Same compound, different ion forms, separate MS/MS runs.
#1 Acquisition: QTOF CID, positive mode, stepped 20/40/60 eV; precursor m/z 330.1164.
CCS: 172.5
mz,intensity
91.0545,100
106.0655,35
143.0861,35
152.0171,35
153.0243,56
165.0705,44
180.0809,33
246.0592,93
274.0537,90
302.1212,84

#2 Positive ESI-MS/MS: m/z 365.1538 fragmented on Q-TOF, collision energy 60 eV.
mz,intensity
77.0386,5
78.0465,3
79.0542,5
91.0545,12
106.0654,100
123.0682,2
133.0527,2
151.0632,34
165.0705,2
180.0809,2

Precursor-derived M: 347.1197 from 330.1164 as [M+H-H2O]+; 347.1200 from 365.1538 as [M+NH4]+.
FORMULA: C18H21NO4S
FRAGMENTS: from the [M+H-H2O]+ precursor, 302.1212 C17H20NO2S+, 274.0537 C14H12NO3S+, 246.0592 C13H12NO2S+, 153.0243 C7H7NOS+, 91.0545 C7H7+
SMILES: CC(C)(C)c1ccccc1S(=O)(=O)Nc1cccc(CC(=O)O)c1
